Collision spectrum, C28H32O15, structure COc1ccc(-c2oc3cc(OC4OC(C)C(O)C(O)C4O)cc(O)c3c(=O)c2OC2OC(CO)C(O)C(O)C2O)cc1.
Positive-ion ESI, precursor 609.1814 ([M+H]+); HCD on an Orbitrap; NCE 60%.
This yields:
moz: [57.033, 61.028, 71.049, 85.028, 121.028, 167.034, 179.034, 258.052, 286.047, 301.071]
height: [2, 3, 9, 11, 3, 3, 2, 4, 7, 100]
